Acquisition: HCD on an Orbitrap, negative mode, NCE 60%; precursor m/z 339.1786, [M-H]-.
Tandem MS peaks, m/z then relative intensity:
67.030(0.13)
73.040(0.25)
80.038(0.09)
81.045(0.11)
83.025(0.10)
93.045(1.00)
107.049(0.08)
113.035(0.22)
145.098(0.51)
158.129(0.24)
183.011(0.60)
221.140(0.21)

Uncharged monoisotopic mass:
340.1859
What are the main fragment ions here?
145.098 C6H13N2O2-, 93.045 C5H5N2-, 73.040 C2H5N2O-
From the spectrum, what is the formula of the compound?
C14H24N6O4
Ring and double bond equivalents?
6
Structure, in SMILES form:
c1ncc(CC(NC(=O)CN)C(=O)NC(CCCCN)C(=O)O)[nH]1
Name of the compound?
Glycylhistidyllysine
